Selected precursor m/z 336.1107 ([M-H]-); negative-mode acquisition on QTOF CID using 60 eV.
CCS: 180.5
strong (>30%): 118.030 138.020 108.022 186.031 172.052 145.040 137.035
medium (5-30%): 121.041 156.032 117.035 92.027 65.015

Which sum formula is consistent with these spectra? C17H15N5O3
Candidate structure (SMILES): Cc1ccc(C(=O)Nc2ccnn2-c2ccc([N+](=O)[O-])cc2)c(C)n1
